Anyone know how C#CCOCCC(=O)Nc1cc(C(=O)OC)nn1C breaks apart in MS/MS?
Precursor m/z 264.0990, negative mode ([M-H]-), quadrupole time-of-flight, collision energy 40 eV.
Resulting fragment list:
weak at m/z 118.0409; 125.0358; 130.0410; 180.0417.
medium at m/z 131.0477; 136.0509; 140.0465; 150.0316; 152.0473; 166.0254; 178.0626; 190.0614; 192.0411; 208.0735.
strong at m/z 139.0391; 154.0621.
CCS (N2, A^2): 167.4
